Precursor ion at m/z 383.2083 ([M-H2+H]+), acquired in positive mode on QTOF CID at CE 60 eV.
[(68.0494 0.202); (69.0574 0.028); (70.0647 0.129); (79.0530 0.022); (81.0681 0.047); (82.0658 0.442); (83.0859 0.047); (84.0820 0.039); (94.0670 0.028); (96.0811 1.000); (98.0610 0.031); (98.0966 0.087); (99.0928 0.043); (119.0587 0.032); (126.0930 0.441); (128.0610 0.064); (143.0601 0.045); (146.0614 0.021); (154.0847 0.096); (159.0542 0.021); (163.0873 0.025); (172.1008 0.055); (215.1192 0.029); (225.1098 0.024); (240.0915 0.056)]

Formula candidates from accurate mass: C21H28N4O3 (+1.4 ppm), C11H29FN10O2S (-3.4 ppm), C16H34FN2O5P (-5.9 ppm); 58 CHNOPSFCl formulas within 10 ppm
Candidate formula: C21H28N4O3
What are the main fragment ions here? 126.0930 C7H12NO+, 96.0811 C6H10N+, 82.0658 C5H8N+, 70.0647 C4H8N+, 68.0494 C4H6N+
Proposed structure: O=C1NCCCCC1Cc1nc(-c2ccc(OCCN3CCCC3)cc2)no1
